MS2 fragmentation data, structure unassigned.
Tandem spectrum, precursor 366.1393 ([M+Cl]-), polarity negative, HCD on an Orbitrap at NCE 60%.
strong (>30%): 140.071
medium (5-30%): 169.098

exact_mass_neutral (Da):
331.1696
Which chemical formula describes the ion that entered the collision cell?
C18H22ClFN3O2-
Label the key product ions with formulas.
169.098 C8H13N2O2-
What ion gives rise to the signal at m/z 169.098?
C8H13N2O2-
Q: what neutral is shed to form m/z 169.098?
C10H9ClFN
Neutral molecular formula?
C18H22FN3O2
RDBE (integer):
9
Notes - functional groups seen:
amide; lactam; benzene ring; indole; aryl fluoride
Propose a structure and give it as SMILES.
CC(C)NC(=O)C1CC(=O)N(CCc2c[nH]c3ccc(F)cc23)C1
